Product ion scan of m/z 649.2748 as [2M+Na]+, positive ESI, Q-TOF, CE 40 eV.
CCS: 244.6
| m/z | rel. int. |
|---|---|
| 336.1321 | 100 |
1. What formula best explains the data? C17H19N3O3
2. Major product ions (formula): 336.1321 C17H19N3NaO3+
